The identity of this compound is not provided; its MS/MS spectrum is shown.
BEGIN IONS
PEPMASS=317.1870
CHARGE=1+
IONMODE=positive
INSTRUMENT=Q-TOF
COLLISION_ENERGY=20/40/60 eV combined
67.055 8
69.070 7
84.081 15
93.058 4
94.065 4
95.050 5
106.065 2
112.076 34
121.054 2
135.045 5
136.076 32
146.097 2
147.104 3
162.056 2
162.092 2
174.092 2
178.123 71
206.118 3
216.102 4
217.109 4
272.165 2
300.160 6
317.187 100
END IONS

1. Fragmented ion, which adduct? [M+H]+
2. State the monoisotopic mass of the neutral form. 316.1787
3. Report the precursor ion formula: C18H25N2O3+
4. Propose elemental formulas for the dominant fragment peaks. 300.160 C18H22NO3+; 178.123 C11H16NO+; 136.076 C8H10NO+; 135.045 C8H7O2+; 112.076 C6H10NO+; 84.081 C5H10N+; 69.070 C5H9+; 67.055 C5H7+
5. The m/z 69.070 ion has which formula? C5H9+
6. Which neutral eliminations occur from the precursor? H3N (ammonia) to 300.160
7. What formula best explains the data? C18H24N2O3
8. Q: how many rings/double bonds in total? 8
9. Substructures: amide, lactam, methoxy, benzene ring
10. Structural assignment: COc1ccc2c(c1)CCCCN2C(=O)C1CCCCC(=O)N1
